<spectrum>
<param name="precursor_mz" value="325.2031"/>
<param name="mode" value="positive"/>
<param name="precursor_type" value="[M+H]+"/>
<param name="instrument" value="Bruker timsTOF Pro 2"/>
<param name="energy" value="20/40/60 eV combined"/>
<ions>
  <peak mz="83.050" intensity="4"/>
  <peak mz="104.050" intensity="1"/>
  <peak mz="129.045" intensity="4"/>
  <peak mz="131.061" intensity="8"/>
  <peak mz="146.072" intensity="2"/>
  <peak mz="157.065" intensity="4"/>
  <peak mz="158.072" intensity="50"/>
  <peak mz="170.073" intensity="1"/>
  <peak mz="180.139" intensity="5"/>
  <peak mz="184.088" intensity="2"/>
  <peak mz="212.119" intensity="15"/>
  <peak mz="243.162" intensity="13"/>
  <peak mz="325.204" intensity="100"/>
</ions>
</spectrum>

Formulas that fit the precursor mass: C19H24N4O (+2.5 ppm), C9H25FN10S (-3.1 ppm), C17H34Cl2O (-8.8 ppm); 24 CHNOPSFCl formulas within 10 ppm
What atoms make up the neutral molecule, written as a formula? C19H24N4O
Fragment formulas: 243.162 C14H19N4+, 212.119 C13H14N3+, 180.139 C11H18NO+, 158.072 C9H8N3+, 131.061 C8H7N2+
Please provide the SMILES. CC1CC1C(=O)N(C)C1CCN(c2ncnc3ccccc23)CC1
